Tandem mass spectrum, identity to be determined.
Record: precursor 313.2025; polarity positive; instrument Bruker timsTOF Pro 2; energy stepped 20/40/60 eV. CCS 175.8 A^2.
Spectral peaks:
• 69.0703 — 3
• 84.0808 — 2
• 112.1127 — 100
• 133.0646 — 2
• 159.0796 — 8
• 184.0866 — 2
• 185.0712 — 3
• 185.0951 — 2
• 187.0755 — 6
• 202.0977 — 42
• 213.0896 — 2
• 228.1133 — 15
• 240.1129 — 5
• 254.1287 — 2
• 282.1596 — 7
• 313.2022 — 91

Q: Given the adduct [M+H]+, what is the neutral mass? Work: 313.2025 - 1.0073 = 312.1952 Da.
Neutral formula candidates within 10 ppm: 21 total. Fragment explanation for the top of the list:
C10H26ClFN8 -0.2 ppm, 89%
C18H24N4O +0.7 ppm, 97%
C8H22F2N10O +2.0 ppm, 95%
C10H28N6O3S +2.8 ppm, 92%
C13H24F4N4 +4.8 ppm, 64%
Parsimony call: C18H24N4O (+0.7 ppm, RDBE 9) beats C8H22F2N10O, which covers the fragments equally but needs more heteroatom kinds.
Annotated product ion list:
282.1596 C17H20N3O+, loss of methylamine (CH5N)
240.1129 C14H14N3O+, loss of C4H11N
228.1133 C13H14N3O+, loss of C5H11N
202.0977 C11H12N3O+, loss of C7H13N
187.0755 C10H9N3O+, loss of C8H16N
185.0712 C11H9N2O+, loss of C7H16N2
112.1127 C7H14N+, loss of C11H11N3O
Fragment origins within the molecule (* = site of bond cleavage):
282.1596 *CCC(CC(*)C)Nc1nccc(-c2ccc(OC)cc2)n1
202.0977 *Nc1nccc(-c2ccc(OC)cc2)n1
187.0755 *Nc1nccc(-c2ccc(O*)cc2)n1
185.0712 *c1nccc(-c2ccc(OC)cc2)n1
Top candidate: N-(1,2-dimethylpiperidin-4-yl)-4-(4-methoxyphenyl)pyrimidin-2-amine, C18H24N4O, SMILES COc1ccc(-c2ccnc(NC3CCN(C)C(C)C3)n2)cc1
